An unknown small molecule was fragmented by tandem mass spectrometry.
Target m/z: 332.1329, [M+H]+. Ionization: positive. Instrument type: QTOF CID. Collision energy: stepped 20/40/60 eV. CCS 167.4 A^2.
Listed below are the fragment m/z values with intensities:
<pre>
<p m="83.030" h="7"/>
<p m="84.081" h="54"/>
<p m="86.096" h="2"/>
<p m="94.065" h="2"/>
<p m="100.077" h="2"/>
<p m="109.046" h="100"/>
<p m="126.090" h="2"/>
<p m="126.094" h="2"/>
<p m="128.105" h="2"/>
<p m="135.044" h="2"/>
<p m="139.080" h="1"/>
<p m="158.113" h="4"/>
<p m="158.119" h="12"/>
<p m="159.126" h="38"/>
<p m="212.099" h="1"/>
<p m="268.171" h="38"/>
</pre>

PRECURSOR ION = C15H23FNO4S+
FRAGMENTS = 159.126 C8H17NO2+, 109.046 C7H6F+, 84.081 C5H10N+
DIAGNOSTIC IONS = 109.046 = fluorobenzyl
FORMULA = C15H22FNO4S
SMILES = COCC1CN(S(=O)(=O)Cc2cccc(F)c2)CC(C)(C)O1
